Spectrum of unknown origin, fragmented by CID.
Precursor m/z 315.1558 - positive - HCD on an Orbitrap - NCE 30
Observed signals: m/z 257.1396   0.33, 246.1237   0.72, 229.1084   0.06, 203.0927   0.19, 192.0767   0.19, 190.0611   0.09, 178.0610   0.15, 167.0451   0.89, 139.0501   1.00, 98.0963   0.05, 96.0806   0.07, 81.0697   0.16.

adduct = [M+H]+
neutral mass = 314.1491
fragments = 246.1237 C13H16N3O2+; 192.0767 C9H10N3O2+; 190.0611 C9H8N3O2+; 178.0610 C8H8N3O2+; 81.0697 C6H9+
formula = C15H18N6O2
rdbe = 10
smiles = C1CC(Cn2ccnn2)CN(C(=O)c2ccc(C(N)=O)cn2)C1
